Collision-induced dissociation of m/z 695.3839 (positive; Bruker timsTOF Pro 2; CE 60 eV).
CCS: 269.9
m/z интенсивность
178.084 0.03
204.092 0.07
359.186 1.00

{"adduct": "[2M+Na]+", "formula": "C17H25FN4O2", "smiles": "COC1CCCCC1NC(=O)N1CCN(c2ncccc2F)CC1"}
